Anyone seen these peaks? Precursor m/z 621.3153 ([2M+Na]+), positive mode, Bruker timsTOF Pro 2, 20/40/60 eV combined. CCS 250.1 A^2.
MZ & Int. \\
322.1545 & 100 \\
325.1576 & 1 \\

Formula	C17H21N3O2
Rdbe	9
